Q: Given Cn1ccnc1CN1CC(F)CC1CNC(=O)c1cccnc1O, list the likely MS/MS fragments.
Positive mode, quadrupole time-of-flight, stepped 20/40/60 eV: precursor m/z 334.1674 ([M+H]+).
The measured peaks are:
**s over 30%** 95.0608 [C5H7N2+] / 334.1682 [C16H21FN5O2+]
**m 5 to 30%** 94.0656 [C6H8N+] / 114.0719 [C6H9FN+] / 122.0241 [C6H4NO2+] / 252.1154 [C12H15FN3O2+] / 316.1582 [C16H19FN5O+]
**w up to 5%** 94.0291 [C5H4NO+] / 102.0714 [C5H9FN+] / 131.0984 [C6H12FN2+] / 223.0880 [C11H12FN2O2+] / 232.1091 [C12H14N3O2+]
CCS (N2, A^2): 173.7
